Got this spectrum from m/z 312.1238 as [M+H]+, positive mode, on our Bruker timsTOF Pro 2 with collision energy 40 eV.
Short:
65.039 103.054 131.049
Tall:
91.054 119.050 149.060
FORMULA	C18H17NO4
SMILES	O=C(NCCc1ccc2c(c1)OCO2)C1Cc2ccccc2O1
